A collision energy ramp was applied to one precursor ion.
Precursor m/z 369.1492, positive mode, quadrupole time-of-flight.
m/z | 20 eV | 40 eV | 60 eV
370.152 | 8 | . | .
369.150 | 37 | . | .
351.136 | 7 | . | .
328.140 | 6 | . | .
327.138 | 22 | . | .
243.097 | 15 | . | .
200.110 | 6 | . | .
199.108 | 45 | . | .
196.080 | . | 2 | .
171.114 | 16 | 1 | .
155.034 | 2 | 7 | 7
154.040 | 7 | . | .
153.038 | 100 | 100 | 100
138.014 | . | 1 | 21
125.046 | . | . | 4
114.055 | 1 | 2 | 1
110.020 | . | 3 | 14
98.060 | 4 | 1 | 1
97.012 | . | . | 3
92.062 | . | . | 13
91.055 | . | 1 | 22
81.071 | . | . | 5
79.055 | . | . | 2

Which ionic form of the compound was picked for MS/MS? [M+H]+
Fragment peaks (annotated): 327.138 C15H23N2O4S+, 243.097 C10H15N2O5+, 199.108 C9H15N2O3+, 171.114 C8H15N2O2+, 153.038 C8H9OS+, 138.014 C7H6OS+, 110.020 C6H6S+
Deduce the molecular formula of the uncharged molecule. C17H24N2O5S
Write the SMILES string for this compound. CCc1sc(C(=O)N2CCOC(CN(CC(=O)O)C(C)=O)C2)cc1C
